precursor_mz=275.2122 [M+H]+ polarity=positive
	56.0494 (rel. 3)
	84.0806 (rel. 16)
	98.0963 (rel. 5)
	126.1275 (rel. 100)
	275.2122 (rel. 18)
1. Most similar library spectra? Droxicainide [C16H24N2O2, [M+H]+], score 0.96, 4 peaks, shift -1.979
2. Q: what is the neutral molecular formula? C17H26N2O
3. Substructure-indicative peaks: 84.0806 = tetrahydropyridinium (piperidine type)
4. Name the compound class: Organic acids and derivatives > Carboxylic acids and derivatives > Amino acids, peptides, and analogues
5. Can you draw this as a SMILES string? CCCN1CCCCC1C(=O)Nc1c(C)cccc1C
6. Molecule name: Ropivacaine
7. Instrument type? Orbitrap ID-X
8. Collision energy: NCE 20/30/60 merged
